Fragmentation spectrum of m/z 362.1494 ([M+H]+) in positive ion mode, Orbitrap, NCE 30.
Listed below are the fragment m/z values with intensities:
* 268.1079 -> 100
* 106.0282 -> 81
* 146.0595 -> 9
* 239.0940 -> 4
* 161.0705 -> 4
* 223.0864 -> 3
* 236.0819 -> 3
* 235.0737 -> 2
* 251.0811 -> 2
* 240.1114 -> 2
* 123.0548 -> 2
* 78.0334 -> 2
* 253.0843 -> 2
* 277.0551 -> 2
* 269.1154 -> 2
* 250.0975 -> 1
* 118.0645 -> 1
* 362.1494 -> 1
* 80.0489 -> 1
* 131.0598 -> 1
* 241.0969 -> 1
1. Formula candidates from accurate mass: C13H29ClNO6P (+0.1 ppm), C21H19N3O3 (-1.4 ppm), C16H28ClN3S2 (+2.2 ppm); 41 CHNOPSFCl formulas within 5 ppm
2. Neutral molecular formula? C21H19N3O3
3. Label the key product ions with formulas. 268.1079 C15H14N3O2+; 239.0940 C15H13NO2+; 223.0864 C14H11N2O+; 161.0705 C9H9N2O+; 146.0595 C9H8NO+; 106.0282 C6H4NO+
4. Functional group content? amide, methoxy, benzene ring, pyridine
5. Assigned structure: COc1ccc(C=NNC(=O)c2cccnc2)cc1COc1ccccc1
